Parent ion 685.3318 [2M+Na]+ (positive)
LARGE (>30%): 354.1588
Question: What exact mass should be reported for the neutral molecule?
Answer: 331.1696
Question: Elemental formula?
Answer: C18H22FN3O2
Question: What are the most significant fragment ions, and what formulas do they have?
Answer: 354.1588 C18H22FN3NaO2+
Question: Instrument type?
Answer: Bruker timsTOF Pro 2
Question: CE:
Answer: 20 eV
Question: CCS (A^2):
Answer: 258.8
